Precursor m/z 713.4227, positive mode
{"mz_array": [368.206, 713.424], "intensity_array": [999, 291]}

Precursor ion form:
[2M+Na]+
Suggest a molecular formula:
C18H27N5O2
MS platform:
Bruker timsTOF Pro 2
Collision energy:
20 eV
CCS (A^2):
271.9
